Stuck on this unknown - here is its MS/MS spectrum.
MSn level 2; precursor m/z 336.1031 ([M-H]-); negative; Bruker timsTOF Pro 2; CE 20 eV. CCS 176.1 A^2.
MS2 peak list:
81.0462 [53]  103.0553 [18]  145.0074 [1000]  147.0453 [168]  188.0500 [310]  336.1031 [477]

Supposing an [M-H]- ion, M works out to 336.1031 + 1.0073 = 337.1104 Da.
Of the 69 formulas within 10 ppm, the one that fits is C15H19N3O4S (+2.2 ppm, RDBE 8).
Fragment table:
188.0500 C6H10N3O2S-, loss of C9H8O2
147.0453 C9H7O2-, loss of C6H11N3O2S
145.0074 C4H5N2O2S-, loss of C11H13NO2
81.0462 C4H5N2-, loss of C11H13NO4S
Matched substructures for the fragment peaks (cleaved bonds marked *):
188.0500 *N(CC)S(=O)(=O)c1cnn(C)c1
147.0453 *C(Cc1ccccc1)C(=O)O
145.0074 *S(=O)(=O)c1cnn(C)c1
81.0462 *c1cnn(C)c1
Best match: CCN(C(Cc1ccccc1)C(=O)O)S(=O)(=O)c1cnn(C)c1 [C15H19N3O4S]
